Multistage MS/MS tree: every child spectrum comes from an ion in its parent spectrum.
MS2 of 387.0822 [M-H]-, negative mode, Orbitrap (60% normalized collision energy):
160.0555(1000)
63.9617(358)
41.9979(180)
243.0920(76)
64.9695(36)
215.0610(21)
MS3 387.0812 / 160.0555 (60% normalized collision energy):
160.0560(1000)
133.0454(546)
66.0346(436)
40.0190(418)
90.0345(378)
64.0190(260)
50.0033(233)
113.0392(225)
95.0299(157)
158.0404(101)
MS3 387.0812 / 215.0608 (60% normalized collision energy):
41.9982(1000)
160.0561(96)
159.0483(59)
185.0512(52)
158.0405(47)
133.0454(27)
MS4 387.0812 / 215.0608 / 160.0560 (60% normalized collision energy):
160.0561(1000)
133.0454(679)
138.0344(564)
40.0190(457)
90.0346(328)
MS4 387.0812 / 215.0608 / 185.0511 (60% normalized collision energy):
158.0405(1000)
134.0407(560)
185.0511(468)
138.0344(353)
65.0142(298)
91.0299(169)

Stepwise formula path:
C19H16FN2O4S-, minus C12H4FN2O2 gives C7H12O2S-
Give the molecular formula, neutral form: C19H17FN2O4S. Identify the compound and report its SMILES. O=C(c1cc(-c2ccc(F)cc2)c[nH]1)N1CC(S(=O)(=O)Cc2ccco2)C1.
